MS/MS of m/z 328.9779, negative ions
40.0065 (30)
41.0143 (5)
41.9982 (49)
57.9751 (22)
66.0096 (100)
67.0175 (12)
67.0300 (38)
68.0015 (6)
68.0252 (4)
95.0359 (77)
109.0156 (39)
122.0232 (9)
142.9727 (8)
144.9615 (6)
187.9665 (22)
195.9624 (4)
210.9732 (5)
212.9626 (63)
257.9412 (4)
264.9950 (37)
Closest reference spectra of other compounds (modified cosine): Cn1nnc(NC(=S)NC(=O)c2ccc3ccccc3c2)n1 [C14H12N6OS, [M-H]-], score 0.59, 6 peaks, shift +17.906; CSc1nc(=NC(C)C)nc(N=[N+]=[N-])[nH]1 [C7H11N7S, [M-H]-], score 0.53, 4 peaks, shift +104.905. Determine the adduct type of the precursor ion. [M-H]-. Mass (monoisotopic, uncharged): 329.9857. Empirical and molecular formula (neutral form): C10H8Cl2N6OS. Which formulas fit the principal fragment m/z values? 187.9665 C7H4Cl2NO-, 67.0175 C2HN3-, 66.0096 C2N3-, 57.9751 CNS-, 41.9982 CNO-. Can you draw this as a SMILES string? Cn1nnc(NC(=S)NC(=O)c2cc(Cl)ccc2Cl)n1. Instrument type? Orbitrap ID-X, MSn scans merged into one pseudo-MS2. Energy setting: NCE 15/20/40/60 merged.
